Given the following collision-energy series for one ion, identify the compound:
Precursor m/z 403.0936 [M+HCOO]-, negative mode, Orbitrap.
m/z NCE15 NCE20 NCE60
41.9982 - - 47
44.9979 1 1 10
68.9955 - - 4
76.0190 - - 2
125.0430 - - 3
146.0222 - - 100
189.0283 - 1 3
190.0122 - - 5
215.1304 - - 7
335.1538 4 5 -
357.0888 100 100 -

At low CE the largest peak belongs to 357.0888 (C16H16F3N2O2S-); by high CE, 146.0222 (C6H3F3N-) is largest.
fragments	357.0888 C16H16F3N2O2S-; 146.0222 C6H3F3N-; 41.9982 CNO-
formula	C16H17F3N2O2S
smiles	O=C(NCCC(CCO)c1cccs1)c1ccc(C(F)(F)F)nc1
